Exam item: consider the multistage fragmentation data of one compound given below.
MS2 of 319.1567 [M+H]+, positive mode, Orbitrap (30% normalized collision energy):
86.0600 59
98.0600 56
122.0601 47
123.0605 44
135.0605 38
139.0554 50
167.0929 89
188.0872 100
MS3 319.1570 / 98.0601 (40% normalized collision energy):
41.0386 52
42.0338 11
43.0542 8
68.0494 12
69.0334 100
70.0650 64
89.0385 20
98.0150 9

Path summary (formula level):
C16H20FN4O2+, minus C11H12FN3O gives C5H8NO+
{"formula": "C16H19FN4O2", "smiles": "Cc1cc(F)ccc1C(O)Cn1cc(CN2CCCC2=O)nn1"}
